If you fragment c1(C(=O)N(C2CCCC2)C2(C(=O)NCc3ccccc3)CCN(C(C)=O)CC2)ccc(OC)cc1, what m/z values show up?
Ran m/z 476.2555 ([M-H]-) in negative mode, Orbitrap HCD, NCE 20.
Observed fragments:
ms2 <- data.frame(Mz = c(124.076, 160.039, 198.091, 217.134, 218.118, 235.145, 257.129, 326.187, 368.198, 476.257),
  RelativeIntensity = c(2, 3, 2, 5, 5, 2, 100, 8, 8, 4),
  assignment = c("C7H10NO-", "C9H6NO2-", "C13H12NO-", "C13H17N2O-", "C13H16NO2-", "C13H19N2O2-", "C15H17N2O2-", "C19H24N3O2-", "C21H26N3O3-", NA))
